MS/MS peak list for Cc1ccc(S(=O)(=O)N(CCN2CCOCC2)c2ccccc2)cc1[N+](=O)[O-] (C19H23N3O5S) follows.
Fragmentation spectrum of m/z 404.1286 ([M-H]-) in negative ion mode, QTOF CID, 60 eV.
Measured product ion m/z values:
strong (>30%): 118.0296
medium (5-30%): 90.0347 117.0218 135.0331 135.0305
weak (<5%): 116.0148 134.0211 106.0282
